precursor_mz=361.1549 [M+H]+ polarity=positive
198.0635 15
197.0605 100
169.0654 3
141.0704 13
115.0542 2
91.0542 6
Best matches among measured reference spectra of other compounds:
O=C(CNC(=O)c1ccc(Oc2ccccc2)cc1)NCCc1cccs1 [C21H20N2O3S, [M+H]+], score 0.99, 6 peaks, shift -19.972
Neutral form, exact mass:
360.1474
Which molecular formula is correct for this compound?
C22H20N2O3
Main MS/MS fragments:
197.0605 C13H9O2+; 141.0704 C11H9+; 91.0542 C7H7+
double_bond_equivalents:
14
Report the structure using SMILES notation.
c1cccc(Oc2ccc(C(=O)NCC(=O)NCc3ccccc3)cc2)c1
MS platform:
Bruker timsTOF Pro 2
Collision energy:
40 eV
CCS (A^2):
199.8
